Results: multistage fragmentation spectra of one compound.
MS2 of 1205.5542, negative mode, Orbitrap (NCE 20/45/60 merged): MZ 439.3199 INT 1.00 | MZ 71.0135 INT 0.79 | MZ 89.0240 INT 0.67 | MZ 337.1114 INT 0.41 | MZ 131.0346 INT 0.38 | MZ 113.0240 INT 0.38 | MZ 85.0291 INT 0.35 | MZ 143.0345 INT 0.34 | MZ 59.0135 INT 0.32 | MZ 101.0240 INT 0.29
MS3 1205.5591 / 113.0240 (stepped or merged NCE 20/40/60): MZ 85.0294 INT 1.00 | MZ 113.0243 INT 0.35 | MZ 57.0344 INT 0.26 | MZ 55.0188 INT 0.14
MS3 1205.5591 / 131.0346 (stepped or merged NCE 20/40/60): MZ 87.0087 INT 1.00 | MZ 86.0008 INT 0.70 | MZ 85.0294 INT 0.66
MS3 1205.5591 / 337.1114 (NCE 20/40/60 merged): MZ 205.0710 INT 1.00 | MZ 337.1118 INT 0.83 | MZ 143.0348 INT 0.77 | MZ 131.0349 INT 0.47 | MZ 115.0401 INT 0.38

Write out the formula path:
C57H89O27-, minus C52H84O24 gives C5H5O3-
C57H89O27-, minus C52H82O23 gives C5H7O4-
C57H89O27-, minus C44H68O17 gives C13H21O10-
1. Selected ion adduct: [M-H]-
2. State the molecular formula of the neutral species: C57H90O27
3. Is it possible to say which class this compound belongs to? Prenol lipids / Terpene glycosides
4. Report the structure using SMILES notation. CC1OC(OC2C(OC(=O)C34CCC(C)(C)CC3C3=CCC5C6(C)CC(O)C(OC7OC(CO)C(O)C(O)C7OC7OCC(O)C(O)C7O)C(C)(C(=O)O)C6CCC5(C)C3(C)CC4)OCC(O)C2O)C(O)C(O)C1OC1OCC(O)C(O)C1O
